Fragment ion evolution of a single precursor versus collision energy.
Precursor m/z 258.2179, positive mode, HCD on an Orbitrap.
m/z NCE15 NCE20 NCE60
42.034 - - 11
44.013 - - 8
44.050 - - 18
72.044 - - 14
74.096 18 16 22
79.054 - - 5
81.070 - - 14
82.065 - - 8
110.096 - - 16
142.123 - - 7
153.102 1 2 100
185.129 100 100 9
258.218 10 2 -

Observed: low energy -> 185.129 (C9H17N2O2+) base peak; high energy -> 153.102 (C8H13N2O+) base peak.
Adduct: [M+H]+
Fragments: 185.129 C9H17N2O2+, 153.102 C8H13N2O+, 110.096 C7H12N+, 81.070 C6H9+, 74.096 C4H12N+, 72.044 C3H6NO+, 44.050 C2H6N+, 42.034 C2H4N+
Formula: C13H27N3O2
Smiles: CCN(CC)C(=O)NCC1(COC)CCNCC1
